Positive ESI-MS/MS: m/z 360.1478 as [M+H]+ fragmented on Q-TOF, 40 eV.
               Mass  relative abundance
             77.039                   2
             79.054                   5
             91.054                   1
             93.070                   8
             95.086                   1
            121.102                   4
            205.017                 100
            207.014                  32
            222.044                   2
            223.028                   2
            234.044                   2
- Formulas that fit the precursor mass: C19H22ClN3O2 (+1.3 ppm), C17H21N5O2S (-3.0 ppm), C20H17N5O2 (+6.4 ppm); 69 CHNOPSFCl formulas within 10 ppm
- Which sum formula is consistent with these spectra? C19H22ClN3O2
- Which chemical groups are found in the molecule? amide, alcohol, benzene ring, imidazole, aryl chloride
- In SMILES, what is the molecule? C1CN(C(=O)c2cn(-c3cccc(Cl)c3)cn2)C12CCC(CO)CC2
